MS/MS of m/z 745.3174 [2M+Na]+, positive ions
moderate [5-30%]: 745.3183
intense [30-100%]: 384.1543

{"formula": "C18H23N3O5", "precursor_ion": "C36H46N6NaO10+", "instrument": "Bruker timsTOF Pro 2", "collision_energy": "20 eV", "ccs": "252.0"}
